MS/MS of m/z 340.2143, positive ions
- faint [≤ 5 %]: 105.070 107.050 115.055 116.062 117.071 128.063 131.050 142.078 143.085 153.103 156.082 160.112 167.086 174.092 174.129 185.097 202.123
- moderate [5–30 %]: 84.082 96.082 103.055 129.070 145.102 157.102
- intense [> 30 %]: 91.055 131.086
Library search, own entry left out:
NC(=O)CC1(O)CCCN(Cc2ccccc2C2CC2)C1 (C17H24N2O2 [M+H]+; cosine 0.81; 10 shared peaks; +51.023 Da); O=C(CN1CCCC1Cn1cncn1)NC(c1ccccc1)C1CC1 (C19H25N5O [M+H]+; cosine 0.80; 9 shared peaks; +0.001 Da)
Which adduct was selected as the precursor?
[M+H]+
What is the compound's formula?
C19H25N5O
SMILES:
n1(CC(=O)NCC2(c3ccccc3)CCC2)nnnc1C1CCCC1
Instrument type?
Bruker timsTOF Pro 2
Energy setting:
40 eV
Collision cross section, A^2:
182.8
